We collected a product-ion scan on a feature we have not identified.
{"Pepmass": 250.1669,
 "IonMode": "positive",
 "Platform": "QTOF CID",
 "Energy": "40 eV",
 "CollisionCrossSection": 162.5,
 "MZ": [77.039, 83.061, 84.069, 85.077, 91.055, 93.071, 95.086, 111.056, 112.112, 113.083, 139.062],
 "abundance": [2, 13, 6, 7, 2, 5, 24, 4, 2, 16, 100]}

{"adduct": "[M+H]+", "formula": "C12H19N5O", "smiles": "Cc1c(NC(=O)NCC2CC=CCC2)nnn1C"}
